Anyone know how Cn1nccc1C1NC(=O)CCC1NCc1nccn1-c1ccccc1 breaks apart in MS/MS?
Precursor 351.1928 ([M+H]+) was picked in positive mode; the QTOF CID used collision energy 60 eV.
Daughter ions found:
77.039[16.0], 89.039[4.1], 91.055[2.3], 95.061[3.9], 103.055[46.2], 104.051[18.2], 116.050[19.7], 117.057[15.5], 128.050[3.4], 129.057[2.3], 130.065[76.9], 142.053[2.5], 145.076[11.0], 155.061[13.2], 156.068[90.5], 157.076[100.0]
Ion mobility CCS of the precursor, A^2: 184.0
